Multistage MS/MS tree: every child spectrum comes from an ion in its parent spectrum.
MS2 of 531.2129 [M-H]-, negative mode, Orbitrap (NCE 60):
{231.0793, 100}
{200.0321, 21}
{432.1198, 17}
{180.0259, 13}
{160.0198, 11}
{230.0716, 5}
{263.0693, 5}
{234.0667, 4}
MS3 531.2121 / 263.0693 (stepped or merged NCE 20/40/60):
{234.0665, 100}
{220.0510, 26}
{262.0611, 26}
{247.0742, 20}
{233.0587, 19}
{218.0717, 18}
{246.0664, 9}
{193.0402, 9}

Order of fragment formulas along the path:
C29H26F3N6O-, minus C14H16N6 gives C15H10F3O-
Candidate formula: C29H27F3N6O
Name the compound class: Anilides
Candidate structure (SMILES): Cc1ccc(C(=O)Nc2ccc(CN3CCN(C)CC3)c(C(F)(F)F)c2)cc1C#Cc1cnc2cccnn12
Name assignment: Ponatinib
